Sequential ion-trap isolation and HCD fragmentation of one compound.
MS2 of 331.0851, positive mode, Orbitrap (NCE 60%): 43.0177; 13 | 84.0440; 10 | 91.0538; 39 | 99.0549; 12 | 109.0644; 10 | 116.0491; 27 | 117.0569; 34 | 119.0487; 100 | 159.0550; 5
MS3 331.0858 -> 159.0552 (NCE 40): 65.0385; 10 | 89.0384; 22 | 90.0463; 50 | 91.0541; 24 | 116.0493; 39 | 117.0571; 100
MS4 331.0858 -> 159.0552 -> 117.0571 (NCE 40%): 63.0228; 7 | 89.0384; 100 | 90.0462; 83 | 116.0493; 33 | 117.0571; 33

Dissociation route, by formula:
C15H15N4O3S+ -(C6H8N2O2S)-> C9H7N2O+ -(CNO)-> C8H7N+
- Which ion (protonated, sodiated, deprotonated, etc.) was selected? [M+H]+
- Top-ranked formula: C15H14N4O3S
- Can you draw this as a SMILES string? Cc1cc(NC(=O)CSc2nnc(-c3ccccc3C)o2)no1
